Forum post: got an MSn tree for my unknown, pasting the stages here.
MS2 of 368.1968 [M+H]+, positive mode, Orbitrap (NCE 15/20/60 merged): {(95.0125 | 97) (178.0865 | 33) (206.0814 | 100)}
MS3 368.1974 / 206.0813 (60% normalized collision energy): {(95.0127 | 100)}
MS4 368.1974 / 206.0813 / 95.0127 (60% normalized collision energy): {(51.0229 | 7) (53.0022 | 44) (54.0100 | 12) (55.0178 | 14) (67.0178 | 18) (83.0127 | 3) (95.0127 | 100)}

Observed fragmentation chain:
C21H26N3O3+, minus C10H14N2 gives C11H12NO3+, minus C6H9NO gives C5H3O2+
Q: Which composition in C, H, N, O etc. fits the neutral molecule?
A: C21H25N3O3
Q: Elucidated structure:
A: CN1CCN(C(=O)C2CCCCN2C(=O)c2ccco2)Cc2ccccc21
